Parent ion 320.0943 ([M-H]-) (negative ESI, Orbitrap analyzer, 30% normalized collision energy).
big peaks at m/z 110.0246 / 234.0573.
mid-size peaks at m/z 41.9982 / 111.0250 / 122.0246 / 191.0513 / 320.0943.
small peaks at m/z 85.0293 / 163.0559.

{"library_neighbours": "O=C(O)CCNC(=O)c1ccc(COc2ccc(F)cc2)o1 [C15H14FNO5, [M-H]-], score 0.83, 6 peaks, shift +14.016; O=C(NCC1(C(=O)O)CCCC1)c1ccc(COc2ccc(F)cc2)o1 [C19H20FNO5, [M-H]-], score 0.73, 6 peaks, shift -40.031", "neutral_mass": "321.1013", "candidate_formulas": "C16H16FNO5 (+1.0 ppm), C12H15N7O2S (+2.4 ppm), C11H17ClFN5O3 (+3.7 ppm); 26 CHNOPSFCl formulas within 5 ppm", "formula": "C16H16FNO5", "fragments": "234.0573 C12H9FNO3-; 191.0513 C11H8FO2-; 122.0246 C6H4NO2-; 110.0246 C5H4NO2-; 41.9982 CNO-", "diagnostic_ions": "41.9982 = cyanate", "smiles": "CC(CC(=O)O)NC(=O)c1ccc(COc2ccc(F)cc2)o1"}
